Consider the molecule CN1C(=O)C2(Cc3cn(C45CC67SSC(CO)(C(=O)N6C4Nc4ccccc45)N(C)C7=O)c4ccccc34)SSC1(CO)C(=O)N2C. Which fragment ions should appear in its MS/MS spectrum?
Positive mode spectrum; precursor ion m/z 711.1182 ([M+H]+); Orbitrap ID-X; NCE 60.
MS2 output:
m/z           Intensität    Zuordnung
313.0710      73
283.0604      76
228.1134      49
155.0812      40            C7H11N2O2+
154.0735      100
130.0653      34            C9H8N+
96.0442       46
72.0441       73            C3H6NO+
